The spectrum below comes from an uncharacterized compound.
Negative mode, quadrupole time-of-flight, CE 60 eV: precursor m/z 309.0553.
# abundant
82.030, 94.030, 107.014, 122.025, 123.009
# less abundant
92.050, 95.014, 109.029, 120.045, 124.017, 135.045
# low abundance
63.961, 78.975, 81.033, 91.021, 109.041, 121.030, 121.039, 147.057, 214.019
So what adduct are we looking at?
[M-H]-
exact_mass_neutral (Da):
310.0623
Ion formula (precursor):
C13H13N2O5S-
Annotate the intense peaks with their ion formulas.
107.014 C6H3O2-, 94.030 C5H4NO-, 82.030 C4H4NO-
The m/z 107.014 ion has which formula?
C6H3O2-
Going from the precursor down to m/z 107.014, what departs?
C7H10N2O3S
Predicted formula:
C13H14N2O5S
Hydrogen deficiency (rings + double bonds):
8
Functional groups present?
sulfonamide, benzene ring
Compound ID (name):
N-[(4-methyl-1,3-oxazol-5-yl)methyl]-2,3-dihydro-1,4-benzodioxine-6-sulfonamide
Canonical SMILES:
Cc1ncoc1CNS(=O)(=O)c1ccc2c(c1)OCCO2
